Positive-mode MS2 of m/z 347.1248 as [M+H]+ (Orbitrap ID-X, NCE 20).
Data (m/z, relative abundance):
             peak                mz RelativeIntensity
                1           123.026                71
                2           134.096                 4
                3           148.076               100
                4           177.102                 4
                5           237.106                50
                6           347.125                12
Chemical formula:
C18H22N2OS2
Suggested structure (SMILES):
CN(C)c1cccc(C(=O)N2CCSC(c3cccs3)CC2)c1
